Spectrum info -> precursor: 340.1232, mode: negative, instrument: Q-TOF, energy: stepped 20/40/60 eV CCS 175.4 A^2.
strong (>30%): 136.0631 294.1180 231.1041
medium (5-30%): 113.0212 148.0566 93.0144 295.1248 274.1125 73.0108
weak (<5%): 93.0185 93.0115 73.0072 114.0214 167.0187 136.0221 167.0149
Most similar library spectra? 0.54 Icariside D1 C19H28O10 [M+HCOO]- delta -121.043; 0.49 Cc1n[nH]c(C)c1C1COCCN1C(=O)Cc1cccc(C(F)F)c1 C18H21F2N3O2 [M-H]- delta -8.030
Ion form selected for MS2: [M+HCOO]-
Formula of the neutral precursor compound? C13H15F2N5O
The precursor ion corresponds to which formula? C14H16F2N5O3-
What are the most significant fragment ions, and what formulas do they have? 294.1180 C13H14F2N5O-; 148.0566 C9H7FN-; 136.0631 C5H6N5-; 113.0212 C6H3F2-; 93.0144 C6H2F-
Annotated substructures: urea, benzene ring, aryl fluoride
Deduced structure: CC(NC(=O)NCc1ncnn1C)c1ccc(F)cc1F
